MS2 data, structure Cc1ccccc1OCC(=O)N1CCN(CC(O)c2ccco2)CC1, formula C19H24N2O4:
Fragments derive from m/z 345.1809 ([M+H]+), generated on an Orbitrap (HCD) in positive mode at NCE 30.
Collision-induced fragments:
strong (>30%): 327.170
medium (5-30%): 139.086 220.120 97.076 178.110 179.117 177.102 148.075 121.064 136.075
weak (<5%): 191.117 247.144 192.101 177.079 108.057 135.068 218.117 71.060 245.128 284.130
